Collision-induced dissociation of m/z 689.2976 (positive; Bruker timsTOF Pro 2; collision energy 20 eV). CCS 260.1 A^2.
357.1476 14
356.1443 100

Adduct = [2M+Na]+
Neutral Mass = 333.1540
Formula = C19H21F2NO2
Rdbe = 9
